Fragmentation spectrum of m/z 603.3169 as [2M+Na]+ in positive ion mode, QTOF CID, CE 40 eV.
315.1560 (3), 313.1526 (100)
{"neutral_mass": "290.1630", "formula": "C16H22N2O3", "precursor_ion": "C32H44N4NaO6+", "fragments": "313.1526 C16H22N2NaO3+"}
